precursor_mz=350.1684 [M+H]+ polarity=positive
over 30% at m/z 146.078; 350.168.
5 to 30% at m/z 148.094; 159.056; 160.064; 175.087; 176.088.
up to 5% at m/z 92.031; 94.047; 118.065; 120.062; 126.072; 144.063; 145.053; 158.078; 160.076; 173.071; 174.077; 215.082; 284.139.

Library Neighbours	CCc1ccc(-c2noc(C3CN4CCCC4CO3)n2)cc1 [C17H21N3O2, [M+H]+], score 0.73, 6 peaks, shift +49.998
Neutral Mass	349.1602
Formula	C18H21F2N3O2
Fragments	176.088 C8H12F2NO+, 160.064 C9H8N2O+, 159.056 C9H7N2O+, 148.094 C7H12F2N+, 146.078 C7H10F2N+
Smiles	COc1ccc(NC(=O)C2CCN(CC(F)F)CC2)c2cccnc12
Instrument	Bruker timsTOF Pro 2
Collision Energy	20/40/60 eV combined
Ccs	183.2
